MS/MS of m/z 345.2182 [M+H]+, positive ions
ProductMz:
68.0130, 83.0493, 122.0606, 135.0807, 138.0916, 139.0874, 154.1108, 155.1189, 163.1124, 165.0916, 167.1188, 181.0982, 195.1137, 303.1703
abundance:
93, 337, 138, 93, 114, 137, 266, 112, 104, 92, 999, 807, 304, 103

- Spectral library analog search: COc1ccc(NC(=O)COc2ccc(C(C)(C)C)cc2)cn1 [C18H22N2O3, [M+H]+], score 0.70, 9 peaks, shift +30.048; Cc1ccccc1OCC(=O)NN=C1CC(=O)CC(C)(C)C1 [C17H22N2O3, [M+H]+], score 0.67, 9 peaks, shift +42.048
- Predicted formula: C20H28N2O3
- Parent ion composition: C20H29N2O3+
- Product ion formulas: 181.0982 C9H13N2O2+, 167.1188 C9H15N2O+, 83.0493 C5H7O+
- Structure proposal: Cc1ccc(C(C)C)c(OCC(=O)NN=C2CC(=O)CC(C)(C)C2)c1
- Which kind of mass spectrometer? Orbitrap ID-X
- Energy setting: NCE 45
